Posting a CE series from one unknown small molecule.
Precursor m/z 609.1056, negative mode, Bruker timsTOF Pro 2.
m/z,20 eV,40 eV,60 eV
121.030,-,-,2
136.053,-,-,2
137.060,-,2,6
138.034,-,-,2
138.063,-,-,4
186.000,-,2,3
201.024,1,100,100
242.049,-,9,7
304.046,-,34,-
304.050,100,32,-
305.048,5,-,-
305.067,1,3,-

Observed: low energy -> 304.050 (C11H14NO7S-) base peak; high energy -> 201.024 (C8H9O4S-) base peak.
Which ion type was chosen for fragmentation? [2M-H]-
Key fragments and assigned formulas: 304.050 C11H14NO7S-, 201.024 C8H9O4S-
Formula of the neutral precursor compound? C11H15NO7S
Output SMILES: C(CO)(NS(=O)(=O)c1ccc(OC)c(OC)c1)C(=O)O
Proposed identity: 2-(3,4-dimethoxybenzenesulfonamido)-3-hydroxypropanoic acid
